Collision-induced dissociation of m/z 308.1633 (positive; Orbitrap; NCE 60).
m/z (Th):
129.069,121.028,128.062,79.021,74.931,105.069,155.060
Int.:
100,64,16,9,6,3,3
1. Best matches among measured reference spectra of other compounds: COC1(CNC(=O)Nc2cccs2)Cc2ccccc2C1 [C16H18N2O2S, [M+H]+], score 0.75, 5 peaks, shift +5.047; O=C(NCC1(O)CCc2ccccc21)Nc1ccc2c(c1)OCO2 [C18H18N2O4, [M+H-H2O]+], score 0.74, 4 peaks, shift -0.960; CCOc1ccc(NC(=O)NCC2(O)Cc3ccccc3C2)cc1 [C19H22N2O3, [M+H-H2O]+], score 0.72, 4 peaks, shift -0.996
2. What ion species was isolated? [M+H-H2O]+
3. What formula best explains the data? C20H23NO3
4. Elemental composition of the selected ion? C20H22NO2+
5. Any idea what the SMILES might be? CC(C)Oc1ccc(C(=O)NCC2(O)Cc3ccccc3C2)cc1
